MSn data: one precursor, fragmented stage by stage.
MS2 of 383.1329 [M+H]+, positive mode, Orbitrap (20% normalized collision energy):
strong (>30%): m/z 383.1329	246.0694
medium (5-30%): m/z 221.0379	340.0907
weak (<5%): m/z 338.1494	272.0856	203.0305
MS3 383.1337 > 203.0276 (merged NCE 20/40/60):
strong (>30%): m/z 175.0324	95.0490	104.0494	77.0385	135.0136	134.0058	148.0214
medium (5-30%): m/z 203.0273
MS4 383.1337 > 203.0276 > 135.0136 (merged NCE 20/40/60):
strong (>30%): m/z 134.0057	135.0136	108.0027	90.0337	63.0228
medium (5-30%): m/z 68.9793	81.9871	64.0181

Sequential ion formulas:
C20H20FN4OS+ -(C10H13FN2)-> C10H7N2OS+
{"formula": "C20H19FN4OS", "smiles": "O=C(c1csc(Nc2ccccc2)n1)N1CCN(c2ccccc2F)CC1"}
